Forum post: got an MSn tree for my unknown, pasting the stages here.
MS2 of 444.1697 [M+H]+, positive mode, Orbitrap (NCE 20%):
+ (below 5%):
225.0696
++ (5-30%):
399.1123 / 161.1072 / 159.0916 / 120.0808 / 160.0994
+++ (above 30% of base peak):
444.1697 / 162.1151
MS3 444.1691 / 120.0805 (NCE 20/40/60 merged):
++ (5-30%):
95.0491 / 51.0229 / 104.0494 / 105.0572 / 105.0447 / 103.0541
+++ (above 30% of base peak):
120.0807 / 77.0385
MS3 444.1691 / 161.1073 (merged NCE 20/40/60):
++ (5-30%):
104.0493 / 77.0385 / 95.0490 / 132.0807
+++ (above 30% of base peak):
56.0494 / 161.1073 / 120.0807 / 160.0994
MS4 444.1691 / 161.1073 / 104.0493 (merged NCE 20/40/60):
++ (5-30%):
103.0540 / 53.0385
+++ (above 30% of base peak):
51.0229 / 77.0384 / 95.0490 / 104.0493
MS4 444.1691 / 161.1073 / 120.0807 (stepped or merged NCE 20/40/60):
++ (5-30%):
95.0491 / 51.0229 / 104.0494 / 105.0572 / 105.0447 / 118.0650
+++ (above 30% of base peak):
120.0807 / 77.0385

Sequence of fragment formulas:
C21H26N5O4S+, minus C13H16N4O4S gives C8H10N+
C21H26N5O4S+, minus C11H13N3O4S gives C10H13N2+, minus C3H7N gives C7H6N+
C21H26N5O4S+, minus C11H13N3O4S gives C10H13N2+, minus C2H3N gives C8H10N+
Formula: C21H25N5O4S
Name: N,N-DIMETHYL-5-{5-METHYL-4-[(4-PHENYLPIPERAZIN-1-YL)SULFONYL]FURAN-2-YL}-1H-PYRAZOLE-4-CARBOXAMIDE
Smiles: Cc1oc(-c2[nH]ncc2C(=O)N(C)C)cc1S(=O)(=O)N1CCN(c2ccccc2)CC1
